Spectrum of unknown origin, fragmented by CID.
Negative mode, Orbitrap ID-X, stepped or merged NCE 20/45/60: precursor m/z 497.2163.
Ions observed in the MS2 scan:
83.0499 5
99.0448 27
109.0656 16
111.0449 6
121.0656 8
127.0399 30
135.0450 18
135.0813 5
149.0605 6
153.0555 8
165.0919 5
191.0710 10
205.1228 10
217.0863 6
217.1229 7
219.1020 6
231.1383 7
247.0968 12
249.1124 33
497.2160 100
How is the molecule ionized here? [M-H]-. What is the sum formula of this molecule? C28H34O8. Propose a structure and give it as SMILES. CC=CC=CC(O)=C1C(=O)C2(C)C(=O)C(C)(O)C1C(C1(C)OC(=O)C(C)=C1O)C2C(=O)CCC=CC. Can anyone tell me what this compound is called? Dihydrotrichotetronine.
